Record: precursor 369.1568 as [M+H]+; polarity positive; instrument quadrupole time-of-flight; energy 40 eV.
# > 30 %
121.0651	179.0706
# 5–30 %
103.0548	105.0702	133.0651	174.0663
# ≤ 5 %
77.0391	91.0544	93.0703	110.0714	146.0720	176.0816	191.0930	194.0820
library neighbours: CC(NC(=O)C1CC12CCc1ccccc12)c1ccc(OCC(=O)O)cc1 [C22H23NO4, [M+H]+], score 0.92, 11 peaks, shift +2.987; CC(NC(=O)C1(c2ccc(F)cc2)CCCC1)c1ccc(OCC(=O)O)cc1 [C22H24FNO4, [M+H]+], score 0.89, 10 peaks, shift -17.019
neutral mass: 368.1485
candidate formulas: C12H26ClN6O3P (+0.7 ppm), C19H20N4O4 (+2.9 ppm), C17H28ClF2O2P (+3.2 ppm), C16H22ClFN6O (-8.8 ppm), C18H25ClF4O (-9.5 ppm); 82 CHNOPSFCl formulas within 10 ppm
formula: C19H20N4O4
groups: carboxylic acid, amide, benzene ring, pyrazole, pyrimidine
smiles: c1(C(C)NC(=O)c2cnc3cc(C)nn3c2C)ccc(OCC(=O)O)cc1
